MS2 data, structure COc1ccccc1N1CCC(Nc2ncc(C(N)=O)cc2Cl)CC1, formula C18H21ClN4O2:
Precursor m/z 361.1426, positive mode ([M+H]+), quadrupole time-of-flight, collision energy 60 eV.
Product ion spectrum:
Mid-size peaks, 5-30% | 174.0918 [C11H12NO+]	134.0606 [C8H8NO+]	210.0434 [C9H9ClN3O+]	130.0657 [C9H8N+]	91.0550 [C7H7+]	162.0920 [C10H12NO+]	147.0677	133.0527	93.0581 [C6H7N+]	146.0603 [C9H8NO+]	106.0658 [C7H8N+]	77.0396 [C6H5+]	119.0373
Big peaks, 30-100% | 120.0448 [C7H6NO+]	121.0526	136.0761 [C8H10NO+]
Ion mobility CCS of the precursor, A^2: 183.2
